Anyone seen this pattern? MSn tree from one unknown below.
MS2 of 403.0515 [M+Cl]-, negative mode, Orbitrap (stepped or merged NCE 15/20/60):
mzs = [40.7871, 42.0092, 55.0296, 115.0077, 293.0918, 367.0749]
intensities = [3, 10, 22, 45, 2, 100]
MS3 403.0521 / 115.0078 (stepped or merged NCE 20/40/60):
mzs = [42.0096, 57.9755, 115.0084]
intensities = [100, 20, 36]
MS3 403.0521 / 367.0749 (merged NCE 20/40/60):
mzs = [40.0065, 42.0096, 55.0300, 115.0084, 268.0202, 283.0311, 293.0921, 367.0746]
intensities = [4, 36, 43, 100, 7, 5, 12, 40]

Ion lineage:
C14H17Cl2N6O2S-, minus C12H14Cl2N2O2 gives C2H3N4S-
C14H17Cl2N6O2S-, minus ClH gives C14H16ClN6O2S-
FORMULA: C14H17ClN6O2S
SMILES: c1(N2CCOCC2)ccc(Cl)cc1NC(=O)CSc1nnnn1C
NAME: N-[5-chloro-2-(morpholin-4-yl)phenyl]-2-[(1-methyl-1H-tetrazol-5-yl)sulfanyl]acetamide
